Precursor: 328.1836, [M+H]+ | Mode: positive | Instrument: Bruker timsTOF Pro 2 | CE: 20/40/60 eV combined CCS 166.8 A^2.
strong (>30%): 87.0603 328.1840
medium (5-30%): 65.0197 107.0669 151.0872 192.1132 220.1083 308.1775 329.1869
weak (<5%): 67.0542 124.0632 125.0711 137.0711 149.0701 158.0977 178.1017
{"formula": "C16H23F2N3O2", "smiles": "COc1ccc(N2CCN(C(=O)C(C)(C)C(C)(F)F)CC2)nc1"}
